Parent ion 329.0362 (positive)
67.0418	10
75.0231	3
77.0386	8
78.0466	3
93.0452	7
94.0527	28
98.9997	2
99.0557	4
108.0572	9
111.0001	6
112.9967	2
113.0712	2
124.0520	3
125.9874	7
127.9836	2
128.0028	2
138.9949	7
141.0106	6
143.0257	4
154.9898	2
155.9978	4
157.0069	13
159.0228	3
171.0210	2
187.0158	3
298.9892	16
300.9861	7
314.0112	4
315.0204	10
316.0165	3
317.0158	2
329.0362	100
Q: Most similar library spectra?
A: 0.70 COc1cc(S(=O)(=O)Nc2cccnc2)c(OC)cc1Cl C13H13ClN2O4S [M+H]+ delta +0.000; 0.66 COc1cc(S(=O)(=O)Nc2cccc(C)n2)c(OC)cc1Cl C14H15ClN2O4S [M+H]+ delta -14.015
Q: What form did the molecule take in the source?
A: [M+H]+
Q: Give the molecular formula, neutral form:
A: C13H13ClN2O4S
Q: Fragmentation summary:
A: 298.9892 C11H8ClN2O4S+, 157.0069 C5H5N2O2S+, 94.0527 C5H6N2+
Q: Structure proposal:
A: COc1cc(S(=O)(=O)Nc2ccncc2)c(OC)cc1Cl
Q: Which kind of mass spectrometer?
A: Bruker timsTOF Pro 2
Q: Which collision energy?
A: stepped 20/40/60 eV
Q: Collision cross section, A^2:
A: 175.9
